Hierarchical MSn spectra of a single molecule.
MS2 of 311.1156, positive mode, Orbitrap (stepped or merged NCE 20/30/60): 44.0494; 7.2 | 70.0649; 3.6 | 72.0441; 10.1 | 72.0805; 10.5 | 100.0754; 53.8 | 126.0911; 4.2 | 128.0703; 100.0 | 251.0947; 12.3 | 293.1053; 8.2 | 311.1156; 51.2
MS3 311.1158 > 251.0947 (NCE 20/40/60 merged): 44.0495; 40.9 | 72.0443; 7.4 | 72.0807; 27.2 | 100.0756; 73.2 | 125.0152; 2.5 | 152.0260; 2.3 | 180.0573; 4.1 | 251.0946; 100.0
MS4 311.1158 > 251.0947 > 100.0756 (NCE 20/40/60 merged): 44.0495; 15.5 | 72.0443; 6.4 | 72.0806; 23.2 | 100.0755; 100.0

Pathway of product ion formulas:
C15H20ClN2O3+ -(C2H4O2)-> C13H16ClN2O+ -(C8H6ClN)-> C5H10NO+
Question: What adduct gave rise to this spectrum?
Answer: [M+H]+
Question: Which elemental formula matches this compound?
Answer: C15H19ClN2O3
Question: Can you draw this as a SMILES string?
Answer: CCN1CCOC(CC(=O)Nc2ccc(C)c(Cl)c2)C1=O
